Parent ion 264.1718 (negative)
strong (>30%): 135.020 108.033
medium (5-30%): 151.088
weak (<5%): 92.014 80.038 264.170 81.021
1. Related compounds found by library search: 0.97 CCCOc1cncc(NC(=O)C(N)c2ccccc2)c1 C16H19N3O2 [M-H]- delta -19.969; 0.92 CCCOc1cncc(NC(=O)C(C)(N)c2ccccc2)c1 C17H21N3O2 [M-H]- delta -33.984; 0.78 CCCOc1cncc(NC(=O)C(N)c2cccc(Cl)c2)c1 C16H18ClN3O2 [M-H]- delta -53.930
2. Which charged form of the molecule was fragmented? [M-H]-
3. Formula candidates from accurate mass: C14H23N3O2 (+0.2 ppm), C7H20FN9O (+6.0 ppm), C12H22F3N3 (+9.4 ppm); 8 CHNOPSFCl formulas within 10 ppm
4. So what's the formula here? C14H23N3O2
5. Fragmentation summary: 151.088 C8H11N2O-, 135.020 C6H3N2O2-, 108.033 C5H4N2O-
6. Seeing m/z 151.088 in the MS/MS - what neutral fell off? C6H11NO
7. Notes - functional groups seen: amide; primary amine; pyridine
8. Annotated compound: 2-amino-2-methyl-N-(5-propoxypyridin-3-yl)pentanamide
9. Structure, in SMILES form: CCCOc1cncc(NC(=O)C(C)(N)CCC)c1
10. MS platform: Bruker timsTOF Pro 2
11. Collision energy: 40 eV
12. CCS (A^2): 171.1
